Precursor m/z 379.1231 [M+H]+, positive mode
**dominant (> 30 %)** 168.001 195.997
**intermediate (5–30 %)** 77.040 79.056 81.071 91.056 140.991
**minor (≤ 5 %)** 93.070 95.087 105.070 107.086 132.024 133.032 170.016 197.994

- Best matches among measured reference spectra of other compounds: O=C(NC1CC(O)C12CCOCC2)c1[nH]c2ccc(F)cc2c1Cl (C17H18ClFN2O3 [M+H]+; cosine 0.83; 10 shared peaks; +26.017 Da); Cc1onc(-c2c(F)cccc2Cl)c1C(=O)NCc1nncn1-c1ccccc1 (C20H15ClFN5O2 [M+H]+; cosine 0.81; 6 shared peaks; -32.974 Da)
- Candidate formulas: C19H20ClFN2O3 (+3.1 ppm), C15H24ClF4O2P (+5.2 ppm), C22H16F2N2O2 (-5.7 ppm), C11H21F3N4O5S (-7.0 ppm), C14H23N2O8P (-8.9 ppm); 141 CHNOPSFCl formulas within 10 ppm
- Molecular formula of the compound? C19H20ClFN2O3
- Label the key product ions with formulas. 195.997 C9H4ClFNO+, 168.001 C8H4ClFN+, 81.071 C6H9+
- Putative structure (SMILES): Cc1onc(-c2c(F)cccc2Cl)c1C(=O)NC1CCOC2(CCC2)C1
- Identified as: 3-(2-chloro-6-fluorophenyl)-5-methyl-N-{5-oxaspiro[3.5]nonan-8-yl}-1,2-oxazole-4-carboxamide
- Instrument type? Bruker timsTOF Pro 2
- Which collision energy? 60 eV
- Collision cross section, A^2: 182.5
